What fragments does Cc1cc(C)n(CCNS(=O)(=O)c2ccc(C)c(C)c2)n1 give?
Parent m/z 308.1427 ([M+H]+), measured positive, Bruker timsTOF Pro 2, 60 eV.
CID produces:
large (> 30 %): 77.039 [C6H5+]; 79.054; 103.055 [C8H7+]; 105.070 [C8H9+]. medium (5–30 %): 97.076 [C5H9N2+]; 109.077 [C6H9N2+]. small (≤ 5 %): 82.066; 108.069 [C6H8N2+]; 136.087 [C7H10N3+].
CCS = 171.4
